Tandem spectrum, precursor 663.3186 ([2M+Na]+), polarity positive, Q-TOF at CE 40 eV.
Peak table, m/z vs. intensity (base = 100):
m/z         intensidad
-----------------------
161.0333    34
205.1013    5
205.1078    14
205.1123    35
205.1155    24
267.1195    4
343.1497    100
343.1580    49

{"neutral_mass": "320.1649", "formula": "C16H21FN4O2", "smiles": "Cc1cc(CNC(=O)NC(C)c2cc(F)ccc2N(C)C)on1"}
